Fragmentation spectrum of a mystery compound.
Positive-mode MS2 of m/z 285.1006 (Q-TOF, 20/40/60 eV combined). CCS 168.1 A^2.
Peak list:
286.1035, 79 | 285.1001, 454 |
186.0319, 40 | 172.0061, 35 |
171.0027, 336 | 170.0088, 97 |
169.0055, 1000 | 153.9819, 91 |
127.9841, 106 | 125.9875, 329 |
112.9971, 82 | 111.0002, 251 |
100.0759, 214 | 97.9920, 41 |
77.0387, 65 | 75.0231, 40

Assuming [M+H]+, subtracting the adduct gives 285.1006 - 1.0073 = 284.0933 Da for the neutral.
31 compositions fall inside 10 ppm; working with C13H17ClN2O3 (+1.9 ppm; RDBE 6).
Reading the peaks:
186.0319 C8H9ClNO2+, loss of C5H9NO
169.0055 C8H6ClO2+, loss of C5H12N2O
153.9819 C7H3ClO2+, loss of C6H15N2O
125.9875 C6H3ClO+, loss of C7H15N2O2
111.0002 C6H4Cl+, loss of C7H14N2O3
100.0759 C5H10NO+, loss of C8H8ClNO2
97.9920 C5H3Cl+, loss of C8H15N2O3
77.0387 C6H5+, loss of C7H13ClN2O3; phenyl
75.0231 C6H3+, loss of C7H15ClN2O3
Each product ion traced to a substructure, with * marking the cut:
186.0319 *NC(=O)c1cc(Cl)ccc1OC
169.0055 *C(=O)c1cc(Cl)ccc1OC
153.9819 *Oc1ccc(Cl)cc1C(*)=O
125.9875 *Oc1ccc(Cl)cc1*
Identified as COc1ccc(Cl)cc1C(=O)NCC1CNCCO1 (molecular formula C13H17ClN2O3).
